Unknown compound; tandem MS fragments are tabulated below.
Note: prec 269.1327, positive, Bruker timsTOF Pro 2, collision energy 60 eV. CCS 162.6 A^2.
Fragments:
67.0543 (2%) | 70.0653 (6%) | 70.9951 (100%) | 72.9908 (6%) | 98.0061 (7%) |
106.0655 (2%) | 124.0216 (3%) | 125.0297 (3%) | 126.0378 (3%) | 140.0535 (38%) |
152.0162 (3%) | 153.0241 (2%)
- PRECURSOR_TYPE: [M+H]+
- Molecular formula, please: C13H20N2O2S
- Which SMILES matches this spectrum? CC(C)c1nc(CC(=O)NCC2CCOC2)cs1
